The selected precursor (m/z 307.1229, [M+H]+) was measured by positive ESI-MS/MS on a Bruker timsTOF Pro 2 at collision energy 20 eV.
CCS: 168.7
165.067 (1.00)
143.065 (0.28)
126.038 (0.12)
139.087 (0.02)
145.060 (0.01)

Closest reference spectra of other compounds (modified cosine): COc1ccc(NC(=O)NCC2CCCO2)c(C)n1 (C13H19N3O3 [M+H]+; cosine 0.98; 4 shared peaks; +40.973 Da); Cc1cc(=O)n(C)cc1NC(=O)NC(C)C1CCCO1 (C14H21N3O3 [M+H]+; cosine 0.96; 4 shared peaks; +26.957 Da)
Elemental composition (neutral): C14H18N4O2S
Determine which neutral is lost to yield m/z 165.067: C6H10N2S
How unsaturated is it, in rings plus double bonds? 8
Give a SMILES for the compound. CCc1nc(CNC(=O)Nc2nc(C)ccc2OC)cs1
